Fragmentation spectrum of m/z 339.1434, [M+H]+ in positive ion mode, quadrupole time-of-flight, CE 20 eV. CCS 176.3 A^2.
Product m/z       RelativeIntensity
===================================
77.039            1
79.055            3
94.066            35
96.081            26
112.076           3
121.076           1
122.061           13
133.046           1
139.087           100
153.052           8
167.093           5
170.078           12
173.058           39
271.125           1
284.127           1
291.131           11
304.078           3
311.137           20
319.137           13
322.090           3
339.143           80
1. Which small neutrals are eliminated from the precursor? FH (hydrogen fluoride) to 319.137
2. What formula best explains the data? C16H17F3N4O
3. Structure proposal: CC(NC(=O)C1CCc2[nH]nnc2C1)c1ccc(C(F)(F)F)cc1
